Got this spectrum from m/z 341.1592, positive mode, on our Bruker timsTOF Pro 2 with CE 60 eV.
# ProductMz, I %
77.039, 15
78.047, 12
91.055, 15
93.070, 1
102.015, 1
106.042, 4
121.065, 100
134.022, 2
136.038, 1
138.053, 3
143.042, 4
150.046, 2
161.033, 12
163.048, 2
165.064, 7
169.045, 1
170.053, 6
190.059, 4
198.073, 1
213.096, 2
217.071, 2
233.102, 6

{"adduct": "[M+H]+", "formula": "C16H19F3N4O", "smiles": "COc1ccc(CN(C)c2nc(N(C)C)cc(C(F)(F)F)n2)cc1"}
